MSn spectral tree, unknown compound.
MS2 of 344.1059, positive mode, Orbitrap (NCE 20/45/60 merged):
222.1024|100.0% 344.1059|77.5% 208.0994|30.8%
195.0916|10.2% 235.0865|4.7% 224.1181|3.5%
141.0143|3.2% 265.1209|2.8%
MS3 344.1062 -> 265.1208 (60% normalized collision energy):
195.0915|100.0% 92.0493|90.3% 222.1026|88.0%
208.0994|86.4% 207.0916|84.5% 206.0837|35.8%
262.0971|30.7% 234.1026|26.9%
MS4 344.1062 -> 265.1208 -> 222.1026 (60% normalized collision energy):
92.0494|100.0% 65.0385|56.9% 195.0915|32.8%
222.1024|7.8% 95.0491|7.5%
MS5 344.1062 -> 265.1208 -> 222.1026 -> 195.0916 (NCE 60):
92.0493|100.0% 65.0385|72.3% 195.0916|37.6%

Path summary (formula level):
C17H18N3O3S+ -(CH3O2S)-> C16H15N3O+ -(C2H3O)-> C14H12N3+ -(CHN)-> C13H11N2+
Q: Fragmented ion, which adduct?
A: [M+H]+
Q: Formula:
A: C17H17N3O3S
Q: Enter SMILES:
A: CS(=O)(=O)CC(=O)NCc1ccc(-n2cnc3ccccc32)cc1
